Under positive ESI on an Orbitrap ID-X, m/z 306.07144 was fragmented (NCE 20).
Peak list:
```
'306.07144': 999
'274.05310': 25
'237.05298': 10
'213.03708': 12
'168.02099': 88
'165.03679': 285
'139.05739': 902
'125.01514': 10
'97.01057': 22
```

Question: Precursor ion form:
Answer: [M+H]+
Question: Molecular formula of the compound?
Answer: C16H16ClNOS
Question: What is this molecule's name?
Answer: N-(5-chloro-2-methylphenyl)-4,5,6,7-tetrahydro-1-benzothiophene-3-carboxamide
Question: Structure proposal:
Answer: c1(C(=O)Nc2cc(Cl)ccc2C)csc2c1CCCC2
